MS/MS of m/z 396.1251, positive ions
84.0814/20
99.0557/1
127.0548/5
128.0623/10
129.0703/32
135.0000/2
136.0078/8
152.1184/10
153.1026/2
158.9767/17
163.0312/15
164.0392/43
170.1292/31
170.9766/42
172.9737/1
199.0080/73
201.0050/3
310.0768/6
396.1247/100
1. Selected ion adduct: [M+H]+
2. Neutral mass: 395.1167
3. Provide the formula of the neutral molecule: C19H23Cl2N3O2
4. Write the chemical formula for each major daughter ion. 199.0080 C10H9Cl2+, 170.9766 C8H5Cl2+, 170.1292 C8H16N3O+, 164.0392 C10H9Cl+, 129.0703 C10H9+
5. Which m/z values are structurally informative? 84.0814 = tetrahydropyridinium (piperidine type)
6. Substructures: amide, urea, benzene ring, piperidine, aryl chloride
7. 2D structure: O=C1NCCN1C1CCCN(C(=O)C2(c3ccc(Cl)c(Cl)c3)CCC2)C1
8. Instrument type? Bruker timsTOF Pro 2
9. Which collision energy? 20/40/60 eV combined
10. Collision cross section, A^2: 182.9
